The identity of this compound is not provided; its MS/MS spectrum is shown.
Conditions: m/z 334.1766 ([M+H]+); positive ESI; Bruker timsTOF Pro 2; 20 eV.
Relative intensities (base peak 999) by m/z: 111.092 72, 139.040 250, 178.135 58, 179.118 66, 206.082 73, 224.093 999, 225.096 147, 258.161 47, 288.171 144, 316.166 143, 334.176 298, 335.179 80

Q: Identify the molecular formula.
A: C17H23N3O4
Q: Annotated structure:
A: Cc1cc(CO)oc1C(=O)NC1CCOC1c1c(C)nn(C)c1C
Q: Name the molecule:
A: 5-(hydroxymethyl)-3-methyl-N-[(2R,3S)-2-(1,3,5-trimethyl-1H-pyrazol-4-yl)oxolan-3-yl]furan-2-carboxamide
